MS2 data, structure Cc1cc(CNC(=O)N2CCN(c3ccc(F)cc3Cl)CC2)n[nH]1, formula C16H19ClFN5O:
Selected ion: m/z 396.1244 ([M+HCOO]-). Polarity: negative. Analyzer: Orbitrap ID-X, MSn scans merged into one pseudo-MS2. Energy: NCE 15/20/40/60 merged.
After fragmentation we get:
**big peaks (above 30% of base peak)** 41.998 [CNO-], 44.998, 136.051 [C6H6N3O-], 350.119 [C16H18ClFN5O-]
**small peaks (below 5%)** 213.060 [C10H11ClFN2-], 396.125
